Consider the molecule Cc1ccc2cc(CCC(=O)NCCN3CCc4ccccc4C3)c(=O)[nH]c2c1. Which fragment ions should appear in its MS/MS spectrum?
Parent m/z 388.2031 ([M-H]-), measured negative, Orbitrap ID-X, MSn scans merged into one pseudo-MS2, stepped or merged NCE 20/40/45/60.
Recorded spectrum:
67.019	3 <C4H3O->
155.074	3 <C11H9N->
156.082	11 <C11H10N->
171.069	34 <C11H9NO->
182.061	3 <C12H8NO->
184.077	55 <C12H10NO->
186.092	100 <C12H12NO->
212.071	67 <C13H10NO2->
388.205	33 <C24H26N3O2->
